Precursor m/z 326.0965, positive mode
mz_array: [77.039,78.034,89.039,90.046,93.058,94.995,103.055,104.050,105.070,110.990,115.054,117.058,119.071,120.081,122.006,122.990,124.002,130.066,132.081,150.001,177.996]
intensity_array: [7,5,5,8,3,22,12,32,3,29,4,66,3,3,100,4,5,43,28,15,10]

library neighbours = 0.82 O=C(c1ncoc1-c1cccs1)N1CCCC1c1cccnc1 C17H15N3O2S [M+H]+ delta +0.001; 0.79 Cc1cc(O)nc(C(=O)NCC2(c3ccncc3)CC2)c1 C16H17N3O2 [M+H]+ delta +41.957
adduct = [M+H]+
candidate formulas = C15H9F2N7 (+1.5 ppm), C12H10F3N7O (-2.1 ppm), C17H15N3O2S (+2.2 ppm), C16H17ClFNO3 (+3.5 ppm), C14H11N7O3 (-9.6 ppm); 66 CHNOPSFCl formulas within 10 ppm
formula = C17H15N3O2S
precursor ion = C17H16N3O2S+
rdbe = 12
groups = amide, pyridine, thiophene
smiles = O=C(NCC1(c2ccncc2)CC1)c1ncoc1-c1cccs1
instrument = Bruker timsTOF Pro 2
collision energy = 60 eV
ccs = 174.3
